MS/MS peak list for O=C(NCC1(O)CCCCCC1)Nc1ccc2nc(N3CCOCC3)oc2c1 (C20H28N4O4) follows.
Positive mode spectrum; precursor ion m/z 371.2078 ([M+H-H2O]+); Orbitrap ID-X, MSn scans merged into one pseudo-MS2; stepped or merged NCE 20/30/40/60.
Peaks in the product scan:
strong (>30%): 126.1278 [C8H16N+] 202.0612 [C10H8N3O2+] 246.0876 [C12H12N3O3+]
medium (5-30%): 67.0543 [C5H7+] 106.0287 109.1012 [C8H13+] 175.0504 [C9H7N2O2+] 371.2082 [C20H27N4O3+]
